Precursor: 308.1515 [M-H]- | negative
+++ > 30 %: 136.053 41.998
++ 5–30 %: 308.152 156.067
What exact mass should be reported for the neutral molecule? 309.1576
Formula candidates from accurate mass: C17H19N5O (-0.6 ppm), C12H19F4N5 (+3.6 ppm), C16H23NO5 (+3.7 ppm); 11 CHNOPSFCl formulas within 5 ppm
So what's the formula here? C16H23NO5
Which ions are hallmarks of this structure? 41.998 = cyanate
SMILES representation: COc1ccc(CC(=O)NCC2(O)CCOCC2)cc1OC
MS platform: Orbitrap ID-X
Collision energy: NCE 30
